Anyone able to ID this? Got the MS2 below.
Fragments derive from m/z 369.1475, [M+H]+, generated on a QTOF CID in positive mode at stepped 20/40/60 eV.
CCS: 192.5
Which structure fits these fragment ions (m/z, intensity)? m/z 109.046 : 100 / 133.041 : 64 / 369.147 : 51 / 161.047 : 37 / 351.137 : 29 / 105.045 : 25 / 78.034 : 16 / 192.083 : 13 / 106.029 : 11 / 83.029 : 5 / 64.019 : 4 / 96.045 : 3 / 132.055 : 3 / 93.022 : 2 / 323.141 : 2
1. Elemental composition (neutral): C18H17FN6O2
2. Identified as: N-{1-[(4-fluorophenyl)methyl]-2-oxopyrrolidin-3-yl}-3-methyl-3H-[1,2,3]triazolo[4,5-b]pyridine-6-carboxamide
3. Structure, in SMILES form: Cn1nnc2cc(C(=O)NC3CCN(Cc4ccc(F)cc4)C3=O)cnc21
